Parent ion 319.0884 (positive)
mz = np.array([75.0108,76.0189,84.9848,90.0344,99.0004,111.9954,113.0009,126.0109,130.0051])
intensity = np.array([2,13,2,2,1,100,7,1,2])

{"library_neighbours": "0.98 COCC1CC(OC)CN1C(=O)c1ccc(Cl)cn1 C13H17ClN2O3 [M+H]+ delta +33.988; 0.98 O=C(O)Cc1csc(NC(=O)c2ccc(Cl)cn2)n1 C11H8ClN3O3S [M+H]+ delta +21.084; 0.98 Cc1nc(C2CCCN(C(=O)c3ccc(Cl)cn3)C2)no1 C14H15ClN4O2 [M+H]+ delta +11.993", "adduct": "[M+H]+", "candidate_formulas": "C10H14N4O8 (-0.1 ppm), C10H20ClFN2O4S (-1.6 ppm), C13H19ClN2O3S (+2.0 ppm), C11H15FN4O4S (+4.1 ppm), C12H16F2N4S2 (+8.4 ppm); 74 CHNOPSFCl formulas within 10 ppm", "formula": "C13H19ClN2O3S", "rdbe": "5", "smiles": "CC(C)N(C(=O)CS(=O)(=O)c1ncccc1Cl)C(C)C", "instrument": "Bruker timsTOF Pro 2", "collision_energy": "60 eV", "ccs": "183.7"}
